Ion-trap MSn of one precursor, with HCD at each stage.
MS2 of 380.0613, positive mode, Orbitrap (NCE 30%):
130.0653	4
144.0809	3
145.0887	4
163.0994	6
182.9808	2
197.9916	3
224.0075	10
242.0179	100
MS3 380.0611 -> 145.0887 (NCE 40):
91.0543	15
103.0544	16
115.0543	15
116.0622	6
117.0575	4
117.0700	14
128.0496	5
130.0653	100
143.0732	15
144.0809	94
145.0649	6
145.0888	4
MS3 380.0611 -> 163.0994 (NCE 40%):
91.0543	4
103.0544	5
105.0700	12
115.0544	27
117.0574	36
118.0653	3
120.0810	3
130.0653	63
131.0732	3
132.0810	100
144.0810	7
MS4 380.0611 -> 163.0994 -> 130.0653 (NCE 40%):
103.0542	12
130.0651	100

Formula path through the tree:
C16H19BrN3O3+ -(C6H8BrN2O3)-> C10H11N+
C16H19BrN3O3+ -(C6H6BrN2O2)-> C10H13NO+ -(CH5O)-> C9H8N+
1. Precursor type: [M+H]+
2. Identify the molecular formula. C16H18BrN3O3
3. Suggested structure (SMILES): Cc1cc(CNC(=O)N2CCOC(c3ccccc3Br)C2)on1
